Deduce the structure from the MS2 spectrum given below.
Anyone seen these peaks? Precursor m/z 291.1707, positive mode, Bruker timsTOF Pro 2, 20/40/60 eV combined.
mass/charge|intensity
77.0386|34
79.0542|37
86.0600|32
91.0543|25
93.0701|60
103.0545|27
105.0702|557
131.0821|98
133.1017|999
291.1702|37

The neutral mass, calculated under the [M+H]+ assumption, is 291.1707 - 1.0073 = 290.1634 Da.
At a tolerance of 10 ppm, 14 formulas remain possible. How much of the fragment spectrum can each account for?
C16H22N2O3 +1.3 ppm, 100%
C10H23N6O2P +4.9 ppm, 99%
C9H19FN8O2 +6.6 ppm, 99%
Coverage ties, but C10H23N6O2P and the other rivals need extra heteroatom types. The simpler C16H22N2O3 is right (+1.3 ppm; RDBE 7).
What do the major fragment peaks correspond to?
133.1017 C10H13+, loss of C6H10N2O3
131.0821 C5H11N2O2+, loss of C11H12O
93.0701 C7H9+, loss of C9H14N2O3
86.0600 C4H8NO+, loss of C12H15NO2
79.0542 C6H7+, loss of C10H16N2O3
77.0386 C6H5+, loss of C10H18N2O3; phenyl
Fragment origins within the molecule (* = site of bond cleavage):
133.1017 *C(C)(C)c1ccc(C)cc1
131.0821 *N1CCOC(C(N)=O)C1
93.0701 *c1ccc(C)cc1
86.0600 *C1CN(*)CCO1
Solution: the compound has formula C16H22N2O3 and SMILES c1(C(C)(C)C(=O)N2CCOC(C(N)=O)C2)ccc(C)cc1.
